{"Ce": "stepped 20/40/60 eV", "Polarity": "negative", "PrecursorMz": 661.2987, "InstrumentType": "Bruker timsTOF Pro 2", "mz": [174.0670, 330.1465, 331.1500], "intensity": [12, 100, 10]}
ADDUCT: [2M-H]-
FORMULA: C17H21N3O4
FRAGMENTS: 330.1465 C17H20N3O4-, 174.0670 C9H8N3O-
NAME: 3-({7-methylimidazo[1,2-a]pyridin-2-yl}formamido)-2-(oxan-4-yl)propanoic acid
SMILES: Cc1ccn2cc(C(=O)NCC(C(=O)O)C3CCOCC3)nc2c1
